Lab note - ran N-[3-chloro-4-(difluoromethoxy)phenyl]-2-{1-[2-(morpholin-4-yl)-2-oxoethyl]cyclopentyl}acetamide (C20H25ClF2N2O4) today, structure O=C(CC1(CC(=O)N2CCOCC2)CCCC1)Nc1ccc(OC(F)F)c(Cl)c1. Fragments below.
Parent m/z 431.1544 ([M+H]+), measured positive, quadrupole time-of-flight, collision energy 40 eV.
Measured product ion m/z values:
344.085|7.0[C16H17ClF2NO3+] 316.091|7.3[C15H17ClF2NO2+] 302.075|2.2[C14H15ClF2NO2+] 238.144|100.0 210.150|57.7 196.133|7.1[C11H18NO2+] 114.055|13.9[C5H8NO2+] 109.065|10.8[C7H9O+] 95.086|2.5[C7H11+] 88.076|11.0[C4H10NO+] 81.070|4.5[C6H9+]
